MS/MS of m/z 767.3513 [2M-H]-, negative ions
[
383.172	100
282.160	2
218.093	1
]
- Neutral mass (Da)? 384.1798
- Molecular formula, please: C20H24N4O4
- Propose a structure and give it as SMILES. CN(Cc1ccc(C(=O)O)cc1)C(=O)C1CCC(=O)N(C)C1c1cnn(C)c1
- Instrument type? Bruker timsTOF Pro 2
- Collision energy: 40 eV
- CCS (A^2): 265.0
